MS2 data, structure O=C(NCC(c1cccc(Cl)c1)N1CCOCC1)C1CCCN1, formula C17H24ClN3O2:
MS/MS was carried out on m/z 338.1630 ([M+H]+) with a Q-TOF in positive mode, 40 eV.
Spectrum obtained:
70.065 (999)
154.042 (782)
119.074 (168)
182.037 (158)
118.066 (140)
Collision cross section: 180.5
